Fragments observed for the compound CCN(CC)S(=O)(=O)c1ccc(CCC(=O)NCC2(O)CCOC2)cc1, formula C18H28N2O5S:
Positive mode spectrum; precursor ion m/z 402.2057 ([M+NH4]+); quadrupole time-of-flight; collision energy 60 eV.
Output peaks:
strong (>30%): 83.0492 [C5H7O+]
medium (5-30%): 176.1431 [C12H18N+] 162.1258 [C11H16N+] 131.0490 [C9H7O+] 121.0666 121.0614 107.0514 92.0581
Collision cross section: 190.1
